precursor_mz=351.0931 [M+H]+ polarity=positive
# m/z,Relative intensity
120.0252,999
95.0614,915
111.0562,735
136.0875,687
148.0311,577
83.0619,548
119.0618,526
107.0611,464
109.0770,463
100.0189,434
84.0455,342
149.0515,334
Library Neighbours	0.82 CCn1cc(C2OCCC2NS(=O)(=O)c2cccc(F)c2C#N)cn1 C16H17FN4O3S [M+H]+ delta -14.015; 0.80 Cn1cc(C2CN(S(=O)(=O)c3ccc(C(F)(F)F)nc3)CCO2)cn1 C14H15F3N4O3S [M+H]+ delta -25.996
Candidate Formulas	C10H10F4N8O2 (-1.3 ppm), C15H15FN4O3S (+2.7 ppm), C11H14N10S2 (+4.0 ppm), C20H15FN2OS (-8.8 ppm), C13H15N6O4P (-9.8 ppm); 116 CHNOPSFCl formulas within 10 ppm
Formula	C15H15FN4O3S
Smiles	Cn1cc(C2OCCC2NS(=O)(=O)c2cccc(F)c2C#N)cn1
Instrument	Bruker timsTOF Pro 2
Collision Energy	60 eV
Ccs	173.2
